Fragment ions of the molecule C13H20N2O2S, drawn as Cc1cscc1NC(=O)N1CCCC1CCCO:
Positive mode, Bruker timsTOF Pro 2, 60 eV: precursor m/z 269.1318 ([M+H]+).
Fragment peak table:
strong (>30%): 67.0548 [C5H7+] 70.0659 [C4H8N+] 71.0496 [C4H7O+] 77.0390 [C6H5+] 80.0501 [C5H6N+] 81.0577 [C5H7N+] 95.0859 [C7H11+]
medium (5-30%): 82.0652 [C5H8N+] 91.0550 [C7H7+] 93.0702 [C7H9+] 110.0980 [C7H12N+] 114.0377 [C5H8NS+]
CCS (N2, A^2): 160.7
